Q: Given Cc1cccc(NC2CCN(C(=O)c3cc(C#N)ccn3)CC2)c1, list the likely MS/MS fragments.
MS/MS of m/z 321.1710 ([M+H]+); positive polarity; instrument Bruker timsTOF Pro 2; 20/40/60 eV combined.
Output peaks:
76.0186 (7, C5H2N+), 84.0812 (19, C5H10N+), 103.0295 (100, C6H3N2+), 121.0400 (6, C6H5N2O+), 131.0245 (23, C7H3N2O+), 160.0508 (16, C8H6N3O+), 214.0981 (45, C12H12N3O+), 321.1713 (8, C19H21N4O+)
